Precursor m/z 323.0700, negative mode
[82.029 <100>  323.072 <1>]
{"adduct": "[M-H]-", "neutral_mass": "324.0780", "formula": "C14H16N2O5S", "smiles": "COC(=O)c1cccc(S(=O)(=O)NCc2cc(C)on2)c1C", "instrument": "Bruker timsTOF Pro 2", "collision_energy": "20 eV", "ccs": "174.6"}
